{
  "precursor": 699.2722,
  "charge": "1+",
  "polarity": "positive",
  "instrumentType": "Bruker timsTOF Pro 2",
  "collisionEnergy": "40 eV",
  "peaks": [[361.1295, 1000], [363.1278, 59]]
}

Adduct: [2M+Na]+
Neutral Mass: 338.1397
Formula: C17H23ClN2O3
